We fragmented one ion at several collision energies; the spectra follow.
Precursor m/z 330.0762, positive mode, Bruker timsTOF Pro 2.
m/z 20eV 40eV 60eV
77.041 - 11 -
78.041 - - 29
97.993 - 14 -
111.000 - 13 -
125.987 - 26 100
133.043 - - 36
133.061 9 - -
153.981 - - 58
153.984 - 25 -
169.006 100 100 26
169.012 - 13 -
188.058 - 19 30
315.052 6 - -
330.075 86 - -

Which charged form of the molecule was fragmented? [M+H]+. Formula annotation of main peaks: 169.006 C8H6ClO2+, 153.984 C7H3ClO2+, 111.000 C6H4Cl+, 97.993 C5H3Cl+, 77.041 C6H5+. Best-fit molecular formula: C15H12ClN5O2. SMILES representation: COc1ccc(Cl)cc1C(=O)Nc1ccc(-n2cnnn2)cc1. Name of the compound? 5-chloro-2-methoxy-N-[4-(1H-1,2,3,4-tetrazol-1-yl)phenyl]benzamide.
